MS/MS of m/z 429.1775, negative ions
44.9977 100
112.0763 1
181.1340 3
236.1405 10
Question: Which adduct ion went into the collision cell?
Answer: [M+HCOO]-
Question: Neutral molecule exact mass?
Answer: 384.1798
Question: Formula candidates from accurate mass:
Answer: C17H28ClF3N2O2 (+0.4 ppm), C20H24N4O4 (-1.2 ppm), C12H26ClFN8O3 (-1.9 ppm), C17H30F2O5S (+2.9 ppm), C17H33FO4S2 (-2.9 ppm); 42 CHNOPSFCl formulas within 5 ppm
Question: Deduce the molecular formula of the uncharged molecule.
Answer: C20H24N4O4
Question: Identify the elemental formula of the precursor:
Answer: C21H25N4O6-
Question: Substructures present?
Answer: amide, benzene ring, piperidine
Question: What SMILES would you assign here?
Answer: O=C(NCC1CC1)C1CCCN(C(=O)Cn2nc(-c3ccccc3)oc2=O)C1
Question: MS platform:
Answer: Orbitrap ID-X
Question: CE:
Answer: NCE 15/20/60 merged
